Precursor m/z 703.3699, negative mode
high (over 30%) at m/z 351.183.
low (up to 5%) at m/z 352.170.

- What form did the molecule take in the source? [2M-H]-
- From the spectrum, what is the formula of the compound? C20H24N4O2
- Can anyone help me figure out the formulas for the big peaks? 351.183 C20H23N4O2-
- MS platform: Bruker timsTOF Pro 2
- Which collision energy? 40 eV
- Collision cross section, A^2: 271.4
